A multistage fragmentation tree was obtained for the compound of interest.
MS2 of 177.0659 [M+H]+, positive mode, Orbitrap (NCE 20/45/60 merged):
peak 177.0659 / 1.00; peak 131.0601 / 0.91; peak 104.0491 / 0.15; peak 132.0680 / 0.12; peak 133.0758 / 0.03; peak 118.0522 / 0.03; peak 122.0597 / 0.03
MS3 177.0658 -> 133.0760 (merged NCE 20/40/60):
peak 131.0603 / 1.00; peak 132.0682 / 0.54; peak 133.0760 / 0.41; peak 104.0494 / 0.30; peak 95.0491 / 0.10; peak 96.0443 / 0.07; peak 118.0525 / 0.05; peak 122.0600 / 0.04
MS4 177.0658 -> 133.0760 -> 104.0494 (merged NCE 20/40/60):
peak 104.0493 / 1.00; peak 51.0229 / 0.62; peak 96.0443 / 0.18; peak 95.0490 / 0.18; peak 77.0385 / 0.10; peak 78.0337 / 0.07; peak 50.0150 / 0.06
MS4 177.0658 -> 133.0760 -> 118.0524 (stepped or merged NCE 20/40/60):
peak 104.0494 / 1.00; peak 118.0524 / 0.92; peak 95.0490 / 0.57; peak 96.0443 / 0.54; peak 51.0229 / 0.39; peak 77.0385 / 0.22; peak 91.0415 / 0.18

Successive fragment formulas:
C9H9N2O2+ -(CO2)-> C8H9N2+ -(CH3N)-> C7H6N+
C9H9N2O2+ -(CO2)-> C8H9N2+ -(CH3)-> C7H6N2+
Molecular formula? C9H8N2O2. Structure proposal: O=C(O)Cc1c[nH]c2ncccc12.
